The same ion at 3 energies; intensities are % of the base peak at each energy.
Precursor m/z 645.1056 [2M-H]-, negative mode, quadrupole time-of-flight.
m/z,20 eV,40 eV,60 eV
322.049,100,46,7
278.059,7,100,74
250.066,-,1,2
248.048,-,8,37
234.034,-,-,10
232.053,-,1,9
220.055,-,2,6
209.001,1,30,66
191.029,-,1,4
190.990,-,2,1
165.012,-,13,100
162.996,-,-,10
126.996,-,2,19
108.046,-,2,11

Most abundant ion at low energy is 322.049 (C15H13ClNO5-); at high energy it is 165.012 (C9H6ClO-).
Fragments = 322.049 C15H13ClNO5-, 278.059 C14H13ClNO3-, 248.048 C13H11ClNO2-, 165.012 C9H6ClO-, 162.996 C9H4ClO-, 126.996 C6H4ClO-, 108.046 C6H6NO-
Formula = C15H14ClNO5
Smiles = O=C(O)C1COCCN1C(=O)C1=Cc2cc(Cl)ccc2OC1
